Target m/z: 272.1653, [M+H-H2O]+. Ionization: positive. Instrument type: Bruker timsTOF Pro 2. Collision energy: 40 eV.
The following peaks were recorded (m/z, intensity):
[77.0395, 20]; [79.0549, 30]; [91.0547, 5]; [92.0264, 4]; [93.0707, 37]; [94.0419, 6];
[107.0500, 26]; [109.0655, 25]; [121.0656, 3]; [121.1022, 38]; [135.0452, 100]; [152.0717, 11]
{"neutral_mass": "289.1678", "precursor_ion": "C17H22NO2+", "fragments": "135.0452 C8H7O2+; 121.1022 C9H13+; 107.0500 C7H7O+; 93.0707 C7H9+; 79.0549 C6H7+", "formula": "C17H23NO3", "rdbe": "7", "groups": "amide; alcohol; methoxy; benzene ring", "smiles": "N(CCC1(O)CC2CCC1C2)C(=O)c1cccc(OC)c1", "name": "N-(2-{2-hydroxybicyclo[2.2.1]heptan-2-yl}ethyl)-3-methoxybenzamide"}
